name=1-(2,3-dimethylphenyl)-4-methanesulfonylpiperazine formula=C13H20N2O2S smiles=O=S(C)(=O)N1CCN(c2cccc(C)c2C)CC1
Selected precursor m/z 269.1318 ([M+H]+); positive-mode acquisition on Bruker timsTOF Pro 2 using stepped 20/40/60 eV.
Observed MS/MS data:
mz:269.132 ab:42 <C13H21N2O2S+> | mz:190.147 ab:14 <C12H18N2+> | mz:148.112 ab:100 <C10H14N+> | mz:133.088 ab:7 <C9H11N+> | mz:132.081 ab:11 <C9H10N+> | mz:118.065 ab:3 <C8H8N+> | mz:105.070 ab:7 <C8H9+> | mz:103.054 ab:2 <C8H7+> | mz:79.054 ab:3 | mz:77.039 ab:3 <C6H5+>
Ion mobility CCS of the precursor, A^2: 157.6
